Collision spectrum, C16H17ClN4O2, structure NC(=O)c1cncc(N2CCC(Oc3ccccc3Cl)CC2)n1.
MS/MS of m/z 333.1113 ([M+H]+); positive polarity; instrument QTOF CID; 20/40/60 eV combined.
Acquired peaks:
mass/charge	Rel. Int.
80.0504	0.03
93.0447	0.05
106.0664	0.02
107.0489	0.06
120.0560	0.05
132.0569	0.02
133.0631	0.03
133.0763	0.04
148.0509	0.05
151.0619	0.05
160.0871	0.19
161.0949	0.09
163.0618	0.04
165.0774	0.28
188.0826	0.02
205.1088	0.09
206.1173	0.13
288.0909	0.15
316.0839	0.03
333.1119	1.00
Collision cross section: 178.2
